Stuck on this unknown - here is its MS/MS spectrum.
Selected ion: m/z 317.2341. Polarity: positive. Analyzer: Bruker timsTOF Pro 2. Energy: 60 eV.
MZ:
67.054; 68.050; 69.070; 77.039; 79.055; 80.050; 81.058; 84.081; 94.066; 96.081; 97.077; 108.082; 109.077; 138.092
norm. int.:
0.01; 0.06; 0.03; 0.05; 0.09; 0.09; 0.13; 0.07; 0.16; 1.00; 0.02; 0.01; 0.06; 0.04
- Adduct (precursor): [M+H]+
- Candidate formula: C18H28N4O
- Annotated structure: Cc1cc(C)n(CC2CCCN2Cc2ncc(C(C)(C)C)o2)n1
- What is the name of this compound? 5-tert-butyl-2-({2-[(3,5-dimethyl-1H-pyrazol-1-yl)methyl]pyrrolidin-1-yl}methyl)-1,3-oxazole
